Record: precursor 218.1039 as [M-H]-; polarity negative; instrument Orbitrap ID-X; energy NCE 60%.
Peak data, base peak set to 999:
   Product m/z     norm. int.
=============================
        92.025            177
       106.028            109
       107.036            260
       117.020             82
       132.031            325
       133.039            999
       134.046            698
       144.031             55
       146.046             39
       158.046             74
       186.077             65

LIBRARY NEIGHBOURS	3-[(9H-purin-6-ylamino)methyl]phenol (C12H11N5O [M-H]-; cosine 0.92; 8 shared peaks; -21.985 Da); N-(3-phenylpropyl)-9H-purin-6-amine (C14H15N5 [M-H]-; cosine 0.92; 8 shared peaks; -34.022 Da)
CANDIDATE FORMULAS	C10H21NS2 (-1.7 ppm), C5H13F4N5 (+2.1 ppm), C9H17NO5 (+2.3 ppm), C10H13N5O (-3.8 ppm)
FORMULA	C10H13N5O
PRECURSOR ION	C10H12N5O-
FRAGMENTS	186.077 C9H8N5-; 146.046 C6H4N5-; 134.046 C5H4N5-; 133.039 C5H3N5-; 132.031 C5H2N5-; 117.020 C5HN4-
CLASS	Organoheterocyclic compounds / Imidazopyrimidines
SMILES	CC(=CCNc1ncnc2nc[nH]c12)CO
NAME	trans-Zeatin
REPORTED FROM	Zea mays, Solanum lycopersicum, Arabidopsis thaliana, among others
